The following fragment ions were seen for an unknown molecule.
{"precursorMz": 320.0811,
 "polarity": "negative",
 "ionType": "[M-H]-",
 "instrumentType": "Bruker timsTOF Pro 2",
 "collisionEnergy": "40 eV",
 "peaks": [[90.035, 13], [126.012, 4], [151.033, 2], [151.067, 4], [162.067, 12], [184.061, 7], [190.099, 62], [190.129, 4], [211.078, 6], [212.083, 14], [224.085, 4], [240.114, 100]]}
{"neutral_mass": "321.0880", "precursor_ion": "C15H15ClN3O3-", "fragments": "240.114 C14H14N3O-, 212.083 C12H10N3O-, 126.012 C6H5ClN-, 90.035 C6H4N-", "formula": "C15H16ClN3O3", "rdbe": "9", "groups": "carboxylic acid; amide; benzene ring; pyrazole; aryl chloride", "smiles": "CCn1nc(C)c(C(=O)Nc2ccc(Cl)c(C(=O)O)c2)c1C"}
